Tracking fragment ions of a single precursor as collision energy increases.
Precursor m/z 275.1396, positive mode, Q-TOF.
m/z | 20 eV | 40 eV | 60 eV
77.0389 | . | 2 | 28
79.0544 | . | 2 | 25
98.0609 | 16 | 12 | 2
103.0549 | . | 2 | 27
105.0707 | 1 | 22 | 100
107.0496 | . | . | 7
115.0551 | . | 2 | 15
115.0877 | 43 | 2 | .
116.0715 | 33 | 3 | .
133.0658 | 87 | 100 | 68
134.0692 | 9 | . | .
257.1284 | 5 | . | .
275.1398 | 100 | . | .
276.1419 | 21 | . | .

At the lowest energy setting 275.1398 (C15H19N2O3+) is the base peak; at the highest, 105.0707 (C8H9+) is.
- State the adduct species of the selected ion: [M+H]+
- Main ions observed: 133.0658 C9H9O+; 115.0877 C5H11N2O+; 115.0551 C9H7+; 105.0707 C8H9+; 103.0549 C8H7+; 98.0609 C5H8NO+; 79.0544 C6H7+; 77.0389 C6H5+
- Which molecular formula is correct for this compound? C15H18N2O3
- In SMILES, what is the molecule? NC(=O)CC1CN(C(=O)C2CCc3cccc(O)c32)C1
